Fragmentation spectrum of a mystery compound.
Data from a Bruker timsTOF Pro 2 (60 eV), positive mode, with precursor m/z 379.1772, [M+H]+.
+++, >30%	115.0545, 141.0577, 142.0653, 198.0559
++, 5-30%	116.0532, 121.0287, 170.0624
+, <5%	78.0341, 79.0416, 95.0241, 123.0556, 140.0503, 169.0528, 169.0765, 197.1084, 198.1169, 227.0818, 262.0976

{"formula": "C21H22N4O3", "smiles": "CCn1cc(C2CN(C(=O)c3ccc(Oc4cccnc4)cc3)CCO2)cn1"}
